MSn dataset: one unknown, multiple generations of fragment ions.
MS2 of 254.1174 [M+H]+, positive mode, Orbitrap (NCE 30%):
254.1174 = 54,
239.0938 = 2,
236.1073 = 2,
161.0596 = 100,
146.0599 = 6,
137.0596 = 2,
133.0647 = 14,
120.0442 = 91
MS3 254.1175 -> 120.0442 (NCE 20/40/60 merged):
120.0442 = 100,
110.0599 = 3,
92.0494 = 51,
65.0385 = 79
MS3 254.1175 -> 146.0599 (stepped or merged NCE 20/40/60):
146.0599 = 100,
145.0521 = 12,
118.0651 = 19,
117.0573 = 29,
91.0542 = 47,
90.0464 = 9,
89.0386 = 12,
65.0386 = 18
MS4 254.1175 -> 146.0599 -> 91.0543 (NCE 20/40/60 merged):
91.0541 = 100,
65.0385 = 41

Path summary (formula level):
C16H16NO2+ -(C9H10O)-> C7H6NO+
C16H16NO2+ -(C7H8O)-> C9H8NO+ -(C2HNO)-> C7H7+
What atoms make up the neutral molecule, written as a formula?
C16H15NO2
Best-matching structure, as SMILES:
c1cc(C=CC(=O)c2ccc(N)cc2)ccc1OC
